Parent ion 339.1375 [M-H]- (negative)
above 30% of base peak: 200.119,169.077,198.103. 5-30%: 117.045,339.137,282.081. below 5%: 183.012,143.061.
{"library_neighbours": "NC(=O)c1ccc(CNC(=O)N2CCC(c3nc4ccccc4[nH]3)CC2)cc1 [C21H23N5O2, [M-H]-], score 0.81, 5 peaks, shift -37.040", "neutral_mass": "340.1455", "formula": "C19H21ClN4", "name": "Liproxstatin-1", "smiles": "Clc1cccc(CN=C2Nc3ccccc3NC23CCNCC3)c1", "instrument": "Orbitrap ID-X", "collision_energy": "NCE 45"}
